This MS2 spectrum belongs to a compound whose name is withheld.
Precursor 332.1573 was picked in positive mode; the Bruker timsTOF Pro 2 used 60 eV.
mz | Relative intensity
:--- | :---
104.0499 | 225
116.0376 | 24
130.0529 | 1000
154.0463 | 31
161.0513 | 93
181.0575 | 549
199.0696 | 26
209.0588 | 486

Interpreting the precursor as [M+H-H2O]+ gives M = 332.1573 + 17.0033, i.e. 349.1606 Da.
Formula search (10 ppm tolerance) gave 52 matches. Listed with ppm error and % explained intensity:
C18H21F2N3O2 +1.2 ppm, 100%
C16H26F2NO3P -3.6 ppm, 80%
C17H26ClF2NO2 -4.1 ppm, 100%
Coverage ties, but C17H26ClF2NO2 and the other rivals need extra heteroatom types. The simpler C18H21F2N3O2 is right (+1.2 ppm; RDBE 9).
Major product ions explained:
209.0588 C12H7N3O+, loss of C6H13F2
181.0575 C9H7F2N2+, loss of C9H13NO
161.0513 C9H6FN2+, loss of C9H14FNO
130.0529 C8H6N2+, loss of C10H14F2NO
104.0499 C7H6N+, loss of C11H14F2N2O
Substructure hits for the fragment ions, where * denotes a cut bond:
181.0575 *c1ccc2c(c1)nc(C(F)F)n2C
130.0529 *c1ccc2c(c1)nc(*)n2C
The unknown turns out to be 3-cyclopropyl-1-[2-(difluoromethyl)-1-methyl-1H-1,3-benzodiazole-5-carbonyl]piperidin-3-ol; its formula is C18H21F2N3O2 and its SMILES is Cn1c(C(F)F)nc2cc(C(=O)N3CCCC(O)(C4CC4)C3)ccc21.
